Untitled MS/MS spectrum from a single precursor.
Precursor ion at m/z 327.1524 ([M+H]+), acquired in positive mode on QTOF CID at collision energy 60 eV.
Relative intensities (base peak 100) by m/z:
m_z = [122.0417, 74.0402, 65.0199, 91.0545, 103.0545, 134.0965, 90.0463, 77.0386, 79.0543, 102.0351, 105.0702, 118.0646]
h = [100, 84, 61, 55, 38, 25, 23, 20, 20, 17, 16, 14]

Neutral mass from [M+H]+: 327.1524 - 1.0073 = 326.1451 Da.
Elemental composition C16H20F2N2O3 (+2.8 ppm, RDBE 7), picked from 44 formulas within 10 ppm.
Proposed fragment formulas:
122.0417 C4H6F2NO+, loss of C12H15NO2
103.0545 C8H7+, loss of C8H14F2N2O3
91.0545 C7H7+, loss of C9H14F2N2O3; benzyl/tropylium
74.0402 C3H5FN+, loss of C13H16FNO3
65.0199 C2H3F2+, loss of C14H18N2O3
Compound: (2S,3R)-N-(2,2-difluoroethyl)-4-ethyl-N-methyl-5-oxo-3-phenylmorpholine-2-carboxamide. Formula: C16H20F2N2O3. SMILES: CCN1C(=O)COC(C(=O)N(C)CC(F)F)C1c1ccccc1.
